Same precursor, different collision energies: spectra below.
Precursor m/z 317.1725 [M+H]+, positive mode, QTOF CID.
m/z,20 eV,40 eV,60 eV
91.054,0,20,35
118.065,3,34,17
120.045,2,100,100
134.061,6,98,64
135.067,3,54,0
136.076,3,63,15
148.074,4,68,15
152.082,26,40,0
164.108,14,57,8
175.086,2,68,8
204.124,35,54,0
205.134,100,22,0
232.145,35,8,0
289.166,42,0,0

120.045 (C7H6NO+) becomes the base peak at high energy, while 205.134 (C12H17N2O+) holds that role at low energy.
Fragments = 205.134 C12H17N2O+, 175.086 C10H11N2O+, 164.108 C10H14NO+, 148.074 C9H10NO+, 136.076 C8H10NO+, 134.061 C8H8NO+, 120.045 C7H6NO+, 118.065 C8H8N+
Formula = C15H20N6O2
Smiles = CCOc1ccccc1N1CCN(C(=O)Cn2cnnn2)CC1
